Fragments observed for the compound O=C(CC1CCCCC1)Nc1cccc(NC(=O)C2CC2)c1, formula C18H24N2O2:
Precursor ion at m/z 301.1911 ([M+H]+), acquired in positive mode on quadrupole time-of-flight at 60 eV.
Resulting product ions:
134.084:2[C8H10N2+] 110.060:4[C6H8NO+] 109.076:100[C6H9N2+] 108.068:8[C6H8N2+] 97.101:2[C7H13+] 92.050:57[C6H6N+] 69.033:4[C4H5O+] 65.038:4[C5H5+]
Collision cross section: 180.5
